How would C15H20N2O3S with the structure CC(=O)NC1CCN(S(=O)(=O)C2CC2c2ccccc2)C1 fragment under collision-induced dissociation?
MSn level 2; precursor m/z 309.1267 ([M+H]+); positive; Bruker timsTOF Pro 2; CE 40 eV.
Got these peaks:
S 30-100%: 115.0545 [C9H7+], 117.0701 [C9H9+]
M 5-30%: 91.0544 [C7H7+]
